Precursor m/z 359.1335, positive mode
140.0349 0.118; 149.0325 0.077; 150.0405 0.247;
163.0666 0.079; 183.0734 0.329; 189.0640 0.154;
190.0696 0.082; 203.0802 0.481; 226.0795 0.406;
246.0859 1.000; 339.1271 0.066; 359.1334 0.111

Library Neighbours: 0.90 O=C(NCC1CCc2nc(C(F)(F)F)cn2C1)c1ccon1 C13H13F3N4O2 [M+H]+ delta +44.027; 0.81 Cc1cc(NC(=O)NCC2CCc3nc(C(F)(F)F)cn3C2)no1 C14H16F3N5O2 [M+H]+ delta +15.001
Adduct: [M+H]+
Candidate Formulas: C15H17F3N4O3 (+2.6 ppm), C13H28ClN2O3PS (+4.3 ppm), C18H16F2N4O2 (+5.8 ppm), C20H22O4S (+6.5 ppm), C13H16F6N4O (+9.5 ppm); 88 CHNOPSFCl formulas within 10 ppm
Formula: C15H17F3N4O3
Precursor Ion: C15H18F3N4O3+
Groups: amide, methoxy, imidazole, trifluoromethyl
Smiles: COCc1cc(C(=O)NCC2CCc3nc(C(F)(F)F)cn3C2)no1
Instrument: Bruker timsTOF Pro 2
Collision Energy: 40 eV
Ccs: 176.4
